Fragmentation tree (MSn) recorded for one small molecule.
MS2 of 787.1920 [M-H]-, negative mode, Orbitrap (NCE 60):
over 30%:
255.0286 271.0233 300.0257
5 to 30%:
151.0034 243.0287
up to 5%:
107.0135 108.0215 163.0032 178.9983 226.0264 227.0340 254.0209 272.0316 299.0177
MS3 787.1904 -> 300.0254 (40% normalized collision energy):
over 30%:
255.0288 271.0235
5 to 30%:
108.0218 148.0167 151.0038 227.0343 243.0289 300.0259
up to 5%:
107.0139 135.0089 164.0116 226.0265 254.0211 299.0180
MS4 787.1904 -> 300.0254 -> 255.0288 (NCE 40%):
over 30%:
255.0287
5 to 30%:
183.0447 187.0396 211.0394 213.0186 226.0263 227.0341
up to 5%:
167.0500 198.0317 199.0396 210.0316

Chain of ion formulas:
C33H39O22- -(C18H31O15)-> C15H8O7- -(CHO2)-> C14H7O5-
{"formula": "C33H40O22", "np_class": "Shikimates and Phenylpropanoids / Flavonoids / Flavonols", "smiles": "Oc1cc(O)c2c(=O)c(OC3OC(CO)C(O)C(O)C3OC3OC(CO)C(O)C(O)C3OC3OC(CO)C(O)C(O)C3O)c(-c3ccc(O)c(O)c3)oc2c1"}
